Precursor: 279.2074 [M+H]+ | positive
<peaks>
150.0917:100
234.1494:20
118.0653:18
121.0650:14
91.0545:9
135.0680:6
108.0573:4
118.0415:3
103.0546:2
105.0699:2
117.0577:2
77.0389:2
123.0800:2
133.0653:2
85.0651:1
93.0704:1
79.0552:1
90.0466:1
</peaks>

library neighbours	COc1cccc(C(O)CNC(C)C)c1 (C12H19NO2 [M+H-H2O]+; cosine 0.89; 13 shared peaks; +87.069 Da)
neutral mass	278.1994
candidate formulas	C9H26N8S (0.0 ppm), C16H26N2O2 (+2.5 ppm), C14H31O3P (-3.4 ppm), C15H31ClO2 (-4.1 ppm); 8 CHNOPSFCl formulas within 10 ppm
formula	C16H26N2O2
neutral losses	C2H7N (dimethylamine or ethylamine) to 234.1494
class	Benzenoids / Phenol ethers
groups	amide; methoxy; tertiary amine; benzene ring
smiles	CCCCC(=O)NCC(c1ccccc1OC)N(C)C
instrument	Bruker timsTOF Pro 2
collision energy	20/40/60 eV combined
ccs	169.6
